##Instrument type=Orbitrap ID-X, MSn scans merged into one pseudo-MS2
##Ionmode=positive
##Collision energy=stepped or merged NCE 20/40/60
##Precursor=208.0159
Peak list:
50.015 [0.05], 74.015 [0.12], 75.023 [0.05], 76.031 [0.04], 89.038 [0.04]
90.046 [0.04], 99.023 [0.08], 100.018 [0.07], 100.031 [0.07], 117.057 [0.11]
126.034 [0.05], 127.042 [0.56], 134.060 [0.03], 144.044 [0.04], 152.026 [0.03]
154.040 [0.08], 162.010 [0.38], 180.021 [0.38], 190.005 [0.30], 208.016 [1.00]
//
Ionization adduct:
[M+H]+
Formula:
C10H6ClNO2
Connectivity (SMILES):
O=C(O)c1cc(Cl)cc2cccnc12
Name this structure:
6-chloroquinoline-8-carboxylic acid
